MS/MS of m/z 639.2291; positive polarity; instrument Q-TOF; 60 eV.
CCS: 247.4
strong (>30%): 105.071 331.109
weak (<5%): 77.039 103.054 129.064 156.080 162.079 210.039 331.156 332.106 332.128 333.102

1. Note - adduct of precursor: [2M+Na]+
2. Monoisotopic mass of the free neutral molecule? 308.1195
3. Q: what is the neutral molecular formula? C15H20N2O3S
4. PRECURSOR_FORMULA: C30H40N4NaO6S2+
5. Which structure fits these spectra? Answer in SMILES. CC(C)Cc1nc(CS(=O)(=O)Cc2cccc(C)c2)no1
